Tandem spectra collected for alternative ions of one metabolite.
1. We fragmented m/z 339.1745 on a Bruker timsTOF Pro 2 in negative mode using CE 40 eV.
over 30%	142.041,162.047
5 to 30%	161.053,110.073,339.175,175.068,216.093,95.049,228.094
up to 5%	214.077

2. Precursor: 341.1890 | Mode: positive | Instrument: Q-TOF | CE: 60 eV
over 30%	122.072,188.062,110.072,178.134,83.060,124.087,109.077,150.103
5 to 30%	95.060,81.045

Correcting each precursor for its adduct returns 340.1818 from 339.1745 as [M-H]-, 340.1817 from 341.1890 as [M+H]+.
1. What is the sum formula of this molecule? C18H21FN6
2. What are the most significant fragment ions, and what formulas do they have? from the [M+H]+ precursor, 188.062 C10H7FN3+; 178.134 C10H16N3+; 122.072 C6H8N3+; 110.072 C5H8N3+; 83.060 C4H7N2+
3. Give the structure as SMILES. Cc1cc(N2CCCC(Nc3ncnc4c(F)cccc34)C2)n(C)n1
